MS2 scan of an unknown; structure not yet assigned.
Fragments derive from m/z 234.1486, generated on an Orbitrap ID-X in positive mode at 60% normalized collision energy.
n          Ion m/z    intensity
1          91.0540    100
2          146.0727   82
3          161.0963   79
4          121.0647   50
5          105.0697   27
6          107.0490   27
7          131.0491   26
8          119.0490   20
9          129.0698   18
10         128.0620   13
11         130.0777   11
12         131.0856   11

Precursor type [M+H]+; M(neutral) = 234.1486 - 1.0073 = 233.1413 Da.
With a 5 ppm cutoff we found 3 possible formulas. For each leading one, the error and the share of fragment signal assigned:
C14H19NO2 -1.1 ppm, 100%
C9H20ClN5 +2.6 ppm, 35%
C7H19N7S -4.0 ppm, 0%
The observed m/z 129.0698 matches C10H9+, which is contained in C14H19NO2 and absent from C9H20ClN5.
Given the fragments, C14H19NO2 is the most plausible formula (-1.1 ppm; RDBE 6).
Consistent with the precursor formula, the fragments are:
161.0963 C11H13O+, loss of C3H7NO
146.0727 C10H10O+, loss of C4H10NO
131.0491 C9H7O+, loss of C5H13NO
129.0698 C10H9+, loss of C4H11NO2
121.0647 C8H9O+, loss of C6H11NO
119.0490 C8H7O+, loss of C6H13NO
107.0490 C7H7O+, loss of C7H13NO
105.0697 C8H9+, loss of C6H11NO2
91.0540 C7H7+, loss of C7H13NO2; benzyl/tropylium
The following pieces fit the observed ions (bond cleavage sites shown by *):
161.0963 *C1CCc2cccc(OC)c2C1
146.0727 *Oc1cccc2c1CC(*)CC2
129.0698 *c1cccc2c1CC(*)CC2
107.0490 *c1cccc(OC)c1*
Name: 8-M-PDOT; Formula: C14H19NO2; SMILES: CCC(=O)NC1CCc2cccc(OC)c2C1
Which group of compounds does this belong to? Benzenoids / Tetralins
